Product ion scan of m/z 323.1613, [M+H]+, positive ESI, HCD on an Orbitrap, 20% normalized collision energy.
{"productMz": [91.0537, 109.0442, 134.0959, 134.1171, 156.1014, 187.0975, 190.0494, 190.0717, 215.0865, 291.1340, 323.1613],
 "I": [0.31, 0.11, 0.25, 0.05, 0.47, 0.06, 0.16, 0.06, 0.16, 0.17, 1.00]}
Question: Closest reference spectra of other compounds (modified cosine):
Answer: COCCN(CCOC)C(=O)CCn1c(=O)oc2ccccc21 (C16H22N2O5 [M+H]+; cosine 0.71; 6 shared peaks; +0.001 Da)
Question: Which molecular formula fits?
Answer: C17H18N6O
Question: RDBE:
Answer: 12
Question: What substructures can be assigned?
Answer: lactam; benzene ring; piperazine; pyrazole; pyrimidine
Question: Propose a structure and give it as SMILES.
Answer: Cn1ncc2c(N3CCN(Cc4ccccc4)C(=O)C3)ncnc21
